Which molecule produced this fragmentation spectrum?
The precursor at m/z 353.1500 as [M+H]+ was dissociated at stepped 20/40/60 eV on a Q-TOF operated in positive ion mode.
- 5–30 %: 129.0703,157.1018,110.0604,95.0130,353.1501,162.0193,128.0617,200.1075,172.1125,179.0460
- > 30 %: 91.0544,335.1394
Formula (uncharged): C20H20N2O4. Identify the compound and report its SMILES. C(=O)(c1cc(-c2ccco2)on1)N1CCCC(CO)(c2ccccc2)C1. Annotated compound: {1-[5-(furan-2-yl)-1,2-oxazole-3-carbonyl]-3-phenylpiperidin-3-yl}methanol.
